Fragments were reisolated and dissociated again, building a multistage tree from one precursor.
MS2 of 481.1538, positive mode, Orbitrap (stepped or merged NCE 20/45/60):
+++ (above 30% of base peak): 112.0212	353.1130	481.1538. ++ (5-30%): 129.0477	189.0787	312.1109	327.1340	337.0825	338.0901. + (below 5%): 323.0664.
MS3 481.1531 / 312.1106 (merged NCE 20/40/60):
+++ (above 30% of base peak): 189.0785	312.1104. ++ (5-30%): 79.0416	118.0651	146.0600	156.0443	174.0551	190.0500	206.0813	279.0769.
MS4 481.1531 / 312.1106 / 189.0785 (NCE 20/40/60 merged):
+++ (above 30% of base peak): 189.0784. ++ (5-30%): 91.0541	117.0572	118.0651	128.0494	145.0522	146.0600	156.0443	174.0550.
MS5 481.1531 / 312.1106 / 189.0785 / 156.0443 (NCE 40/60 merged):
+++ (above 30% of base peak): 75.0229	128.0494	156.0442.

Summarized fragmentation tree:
C24H25N4O5S+, minus C7H9N2OS gives C17H16N2O4+, minus C6H5NO2 gives C11H11NO2+, minus CH5O gives C10H6NO+
1. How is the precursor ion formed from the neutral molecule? [M+H]+
2. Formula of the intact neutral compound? C24H24N4O5S
3. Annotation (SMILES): COc1cc(Oc2ccnc3cc(OC)c(OC)cc23)ccc1NC(=O)NC(C)c1nccs1
